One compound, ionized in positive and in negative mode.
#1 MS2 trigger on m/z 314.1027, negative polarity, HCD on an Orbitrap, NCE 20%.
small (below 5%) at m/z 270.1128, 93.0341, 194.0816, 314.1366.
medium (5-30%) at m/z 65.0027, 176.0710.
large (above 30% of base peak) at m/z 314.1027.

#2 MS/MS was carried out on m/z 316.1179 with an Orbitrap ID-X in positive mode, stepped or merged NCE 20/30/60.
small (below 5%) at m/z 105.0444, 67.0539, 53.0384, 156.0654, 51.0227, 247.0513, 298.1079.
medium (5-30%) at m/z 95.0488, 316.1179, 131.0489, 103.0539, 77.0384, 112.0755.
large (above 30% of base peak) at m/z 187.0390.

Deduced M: 315.1100 from 314.1027 as [M-H]-; 315.1106 from 316.1179 as [M+H]+.
What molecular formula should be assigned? C17H17NO5
Q: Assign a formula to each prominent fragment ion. from the [M-H]- precursor, 176.0710 C10H10NO2-, 65.0027 C4HO-
Predicted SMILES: O=C(O)C1CCN(C(=O)c2ccc(Oc3ccccc3)o2)CC1
